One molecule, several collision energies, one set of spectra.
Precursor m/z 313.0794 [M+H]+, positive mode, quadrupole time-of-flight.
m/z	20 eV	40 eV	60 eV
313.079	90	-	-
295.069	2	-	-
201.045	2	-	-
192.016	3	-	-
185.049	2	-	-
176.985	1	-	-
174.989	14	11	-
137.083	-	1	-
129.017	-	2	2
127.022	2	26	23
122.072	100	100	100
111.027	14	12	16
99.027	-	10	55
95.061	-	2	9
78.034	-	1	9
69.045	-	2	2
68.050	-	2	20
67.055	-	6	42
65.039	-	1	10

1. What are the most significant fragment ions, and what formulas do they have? 174.989 C6H7O2S2+; 122.072 C6H8N3+; 111.027 C6H7S+; 99.027 C5H7S+; 68.050 C4H6N+
2. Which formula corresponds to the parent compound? C12H16N4O2S2
3. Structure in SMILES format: Cc1cc(S(=O)(=O)NC2CCCn3ncnc32)sc1C
